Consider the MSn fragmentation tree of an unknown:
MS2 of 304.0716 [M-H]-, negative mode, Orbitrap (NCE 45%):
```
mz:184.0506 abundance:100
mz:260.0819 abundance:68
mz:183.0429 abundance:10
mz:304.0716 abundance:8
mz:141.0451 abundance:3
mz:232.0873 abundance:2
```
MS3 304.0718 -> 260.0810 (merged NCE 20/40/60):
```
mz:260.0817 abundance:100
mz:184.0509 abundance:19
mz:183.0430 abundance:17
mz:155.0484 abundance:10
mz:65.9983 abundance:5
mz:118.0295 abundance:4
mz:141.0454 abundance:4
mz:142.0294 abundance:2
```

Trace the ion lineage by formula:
C17H10N3O3- -(CO2)-> C16H10N3O-
{"formula": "C17H11N3O3", "smiles": "O=C(O)c1cccc(Nc2ncnc3c2oc2ccccc23)c1", "name": "3-([1]benzofuro[3,2-d]pyrimidin-4-ylamino)benzoic acid"}
